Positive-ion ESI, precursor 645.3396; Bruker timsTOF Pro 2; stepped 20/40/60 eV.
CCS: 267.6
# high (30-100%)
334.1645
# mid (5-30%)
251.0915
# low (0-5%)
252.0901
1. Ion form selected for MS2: [2M+Na]+
2. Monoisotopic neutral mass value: 311.1746
3. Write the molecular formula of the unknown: C17H21N5O
4. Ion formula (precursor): C34H42N10NaO2+
5. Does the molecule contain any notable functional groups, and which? amide; secondary amine; benzene ring; pyrrolidine
6. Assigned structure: CC1Cc2ccccc2N1C(=O)c1cn(CC2CCCN2)nn1
7. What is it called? 2-methyl-1-{1-[(pyrrolidin-2-yl)methyl]-1H-1,2,3-triazole-4-carbonyl}-2,3-dihydro-1H-indole
